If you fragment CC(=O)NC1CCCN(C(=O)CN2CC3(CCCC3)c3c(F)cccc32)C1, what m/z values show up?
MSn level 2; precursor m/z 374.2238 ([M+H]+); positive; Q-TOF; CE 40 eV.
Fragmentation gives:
# LOW ABUNDANCE, below 5%
124.0561 / 162.0720
# LESS ABUNDANT, 5-30%
136.0566 / 148.0566
# ABUNDANT, above 30% of base peak
204.1193
